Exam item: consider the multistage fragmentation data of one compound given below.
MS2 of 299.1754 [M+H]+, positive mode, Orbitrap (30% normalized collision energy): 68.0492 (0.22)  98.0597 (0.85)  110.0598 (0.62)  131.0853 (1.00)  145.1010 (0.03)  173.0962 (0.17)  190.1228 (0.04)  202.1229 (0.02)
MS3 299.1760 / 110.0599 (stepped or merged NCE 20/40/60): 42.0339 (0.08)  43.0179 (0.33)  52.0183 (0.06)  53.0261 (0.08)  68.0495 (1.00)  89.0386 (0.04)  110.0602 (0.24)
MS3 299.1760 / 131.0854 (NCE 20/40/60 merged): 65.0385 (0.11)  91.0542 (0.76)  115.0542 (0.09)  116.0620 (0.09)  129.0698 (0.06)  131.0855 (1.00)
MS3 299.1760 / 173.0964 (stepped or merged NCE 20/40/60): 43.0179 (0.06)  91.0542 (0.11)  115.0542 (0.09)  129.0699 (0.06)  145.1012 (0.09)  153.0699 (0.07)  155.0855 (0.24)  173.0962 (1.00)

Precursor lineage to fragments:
C18H23N2O2+, minus C12H15NO gives C6H8NO+
C18H23N2O2+, minus C8H12N2O2 gives C10H11+
C18H23N2O2+, minus C6H10N2O gives C12H13O+
1. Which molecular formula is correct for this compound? C18H22N2O2
2. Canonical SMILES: Cc1noc(C)c1CNC(=O)CC1CCCc2ccccc21
